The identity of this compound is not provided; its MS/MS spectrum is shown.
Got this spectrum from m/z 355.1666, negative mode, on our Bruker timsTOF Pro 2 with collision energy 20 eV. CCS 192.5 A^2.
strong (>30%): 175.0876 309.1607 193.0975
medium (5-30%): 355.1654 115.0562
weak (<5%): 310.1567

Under [M+HCOO]-, neutral M equals 355.1666 - 44.9982 = 310.1684 Da.
Within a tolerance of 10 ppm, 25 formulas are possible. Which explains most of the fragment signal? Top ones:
C19H22N2O2 +0.9 ppm, 100%
C12H22N8S -1.3 ppm, 100%
C15H18N8 +9.5 ppm, 100%
C15H18N8 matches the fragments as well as C19H22N2O2; still, the formula is C19H22N2O2 (+0.9 ppm, RDBE 10).
Annotated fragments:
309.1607 C19H21N2O2-, loss of formic acid from the adduct (CH2O2)
193.0975 C10H13N2O2-, loss of C10H10O2
175.0876 C10H11N2O-, loss of C10H12O3
115.0562 C9H7-, loss of C11H16N2O4
Structure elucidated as O=C(NC(CO)Cc1ccccc1)NC1Cc2ccccc2C1; its formula is C19H22N2O2.
